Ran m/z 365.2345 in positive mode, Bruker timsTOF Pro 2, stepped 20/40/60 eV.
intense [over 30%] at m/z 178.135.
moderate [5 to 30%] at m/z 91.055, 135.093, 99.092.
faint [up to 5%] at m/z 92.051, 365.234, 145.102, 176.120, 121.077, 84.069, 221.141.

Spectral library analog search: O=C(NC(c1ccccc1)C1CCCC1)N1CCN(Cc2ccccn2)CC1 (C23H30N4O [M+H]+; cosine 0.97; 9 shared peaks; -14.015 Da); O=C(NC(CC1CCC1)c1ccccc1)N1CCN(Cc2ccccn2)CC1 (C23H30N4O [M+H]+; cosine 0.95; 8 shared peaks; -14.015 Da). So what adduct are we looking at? [M+H]+. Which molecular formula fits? C22H28N4O. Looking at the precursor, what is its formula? C22H29N4O+. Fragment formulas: 178.135 C10H16N3+; 135.093 C8H11N2+; 99.092 C5H11N2+; 91.055 C7H7+. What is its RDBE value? 11. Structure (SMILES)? O=C(NC(c1ccccc1)C1CCC1)N1CCN(Cc2ccccn2)CC1.
